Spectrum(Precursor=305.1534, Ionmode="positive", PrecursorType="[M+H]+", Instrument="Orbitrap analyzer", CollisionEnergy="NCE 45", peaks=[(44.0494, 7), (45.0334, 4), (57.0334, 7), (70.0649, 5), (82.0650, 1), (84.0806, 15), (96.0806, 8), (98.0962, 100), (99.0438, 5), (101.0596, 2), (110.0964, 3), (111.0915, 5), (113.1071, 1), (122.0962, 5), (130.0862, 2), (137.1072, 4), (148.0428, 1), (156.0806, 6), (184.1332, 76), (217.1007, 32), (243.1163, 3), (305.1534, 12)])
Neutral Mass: 304.1457
Formula: C13H24N2O4S
Precursor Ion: C13H25N2O4S+
Fragments: 217.1007 C9H17N2O2S+; 184.1332 C10H18NO2+; 98.0962 C6H12N+
Rdbe: 3
Smiles: O=S(=O)(NC1CCCN(CC2COCCO2)C1)C1CC1
